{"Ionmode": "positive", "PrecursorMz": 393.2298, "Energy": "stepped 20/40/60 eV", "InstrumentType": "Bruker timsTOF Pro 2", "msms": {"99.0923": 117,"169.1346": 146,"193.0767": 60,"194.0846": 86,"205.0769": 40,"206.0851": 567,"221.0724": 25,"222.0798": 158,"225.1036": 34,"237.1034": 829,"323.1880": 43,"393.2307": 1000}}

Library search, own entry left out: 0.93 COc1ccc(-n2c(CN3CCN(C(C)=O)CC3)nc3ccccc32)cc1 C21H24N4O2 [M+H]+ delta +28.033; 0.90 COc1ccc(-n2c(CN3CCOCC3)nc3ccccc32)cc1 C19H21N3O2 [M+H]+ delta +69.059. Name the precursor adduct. [M+H]+. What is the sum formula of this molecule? C23H28N4O2. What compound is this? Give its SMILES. C1CN(Cc2nc3ccccc3n2-c2ccc(OC)cc2)CCN1C(=O)C(C)C.
